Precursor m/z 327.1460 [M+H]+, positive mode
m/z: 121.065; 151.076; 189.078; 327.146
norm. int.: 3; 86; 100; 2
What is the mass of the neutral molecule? 326.1379
Which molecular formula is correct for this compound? C17H18N4O3
Peak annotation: 189.078 C9H9N4O+; 151.076 C9H11O2+
Informative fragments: 121.065 = methoxybenzyl
Groups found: methoxy, benzene ring, pyridine
SMILES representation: n1oc(-c2ccnc(NCc3ccc(OC)cc3OC)c2)nc1C
Instrument: Bruker timsTOF Pro 2
Energy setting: 20 eV
CCS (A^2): 180.3
